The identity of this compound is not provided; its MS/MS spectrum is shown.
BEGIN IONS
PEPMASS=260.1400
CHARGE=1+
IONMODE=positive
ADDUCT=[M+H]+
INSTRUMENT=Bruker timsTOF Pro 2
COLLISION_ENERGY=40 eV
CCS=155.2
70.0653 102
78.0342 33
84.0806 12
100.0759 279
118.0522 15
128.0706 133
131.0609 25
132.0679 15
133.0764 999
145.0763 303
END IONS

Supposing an [M+H]+ ion, M works out to 260.1400 - 1.0073 = 259.1327 Da.
Against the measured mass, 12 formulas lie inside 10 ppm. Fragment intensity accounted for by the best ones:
C11H18FN3O3 -1.9 ppm, 29%
C14H17N3O2 +2.5 ppm, 98%
C12H22NO3P -3.9 ppm, 29%
C7H14FN9O +8.4 ppm, 91%
Given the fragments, C14H17N3O2 is the most plausible formula (+2.5 ppm; RDBE 8).
Reading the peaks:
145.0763 C9H9N2+, loss of C5H9NO2
133.0764 C8H9N2+, loss of C6H9NO2
128.0706 C6H10NO2+, loss of C8H8N2
100.0759 C5H10NO+, loss of C9H8N2O
78.0342 C5H4N+, loss of C9H14N2O2
70.0653 C4H8N+, loss of C10H10N2O2; pyrrolinium (proline/pyrrolidine immonium)
Pieces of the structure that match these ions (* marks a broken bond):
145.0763 *Cc1c(C)nc2ccccn12
133.0764 *c1c(C)nc2ccccn12
128.0706 *CN1CCCC1C(=O)O
100.0759 *C(=O)C1CCCN1*
We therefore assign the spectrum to Cc1nc2ccccn2c1CN1CCCC1C(=O)O, a compound of formula C14H17N3O2.
